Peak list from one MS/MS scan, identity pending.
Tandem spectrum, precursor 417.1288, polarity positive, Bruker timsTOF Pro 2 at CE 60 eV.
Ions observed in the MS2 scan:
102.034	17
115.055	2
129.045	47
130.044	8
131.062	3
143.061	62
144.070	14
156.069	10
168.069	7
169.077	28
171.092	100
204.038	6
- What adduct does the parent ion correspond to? [M+H]+
- So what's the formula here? C19H15F3N6O2
- Which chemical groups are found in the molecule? benzene ring, trifluoromethyl
- Inferred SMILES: CC(Cc1cnc2ccccc2n1)c1nc(-c2cnc(OCC(F)(F)F)cn2)no1
